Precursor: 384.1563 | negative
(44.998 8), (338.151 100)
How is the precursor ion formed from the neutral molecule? [M+HCOO]-. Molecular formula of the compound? C19H21N3O3. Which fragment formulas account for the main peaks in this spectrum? 338.151 C19H20N3O3-. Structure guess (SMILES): o1cccc1CNC(=O)CNC(=O)CCCc1c[nH]c2ccccc12. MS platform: Orbitrap ID-X. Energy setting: 15% (normalized).
